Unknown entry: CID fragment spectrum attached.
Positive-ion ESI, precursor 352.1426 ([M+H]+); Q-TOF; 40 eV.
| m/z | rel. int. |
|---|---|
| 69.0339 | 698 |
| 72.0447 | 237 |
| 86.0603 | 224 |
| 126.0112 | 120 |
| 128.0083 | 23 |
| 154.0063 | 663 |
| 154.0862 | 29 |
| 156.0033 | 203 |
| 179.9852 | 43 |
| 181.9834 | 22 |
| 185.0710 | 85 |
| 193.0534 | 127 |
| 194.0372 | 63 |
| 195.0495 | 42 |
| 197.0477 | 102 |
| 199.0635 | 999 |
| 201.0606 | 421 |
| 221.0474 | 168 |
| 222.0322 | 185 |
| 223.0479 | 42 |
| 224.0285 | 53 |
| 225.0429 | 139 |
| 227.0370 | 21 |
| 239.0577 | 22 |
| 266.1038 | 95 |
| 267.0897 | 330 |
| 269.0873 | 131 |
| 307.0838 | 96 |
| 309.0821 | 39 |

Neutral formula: C17H22ClN3O3
Which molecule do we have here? 2-chloro-5-[4-(cyclopropylformamido)butanamido]-N,N-dimethylbenzamide
What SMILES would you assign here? c1c(NC(=O)CCCNC(=O)C2CC2)ccc(Cl)c1C(=O)N(C)C
